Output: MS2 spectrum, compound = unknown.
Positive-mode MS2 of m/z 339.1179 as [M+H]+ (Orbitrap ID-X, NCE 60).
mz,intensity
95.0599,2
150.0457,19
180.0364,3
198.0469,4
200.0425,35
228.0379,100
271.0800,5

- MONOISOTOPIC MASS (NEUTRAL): 338.1103
- What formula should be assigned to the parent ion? C14H14F3N6O+
- Propose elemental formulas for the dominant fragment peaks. 271.0800 C11H10F3N4O+; 228.0379 C9H5F3N3O+; 200.0425 C8H5F3N3+; 180.0364 C8H4F2N3+
- Assignment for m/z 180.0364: C8H4F2N3+
- What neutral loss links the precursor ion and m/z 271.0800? C3H4N2
- Molecular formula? C14H13F3N6O
- Determine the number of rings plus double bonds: 10
- Can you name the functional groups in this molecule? amide, pyridine, pyrazole, trifluoromethyl
- What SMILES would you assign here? Cn1nc(C(F)(F)F)c2cc(C(=O)NCCn3cccn3)cnc21
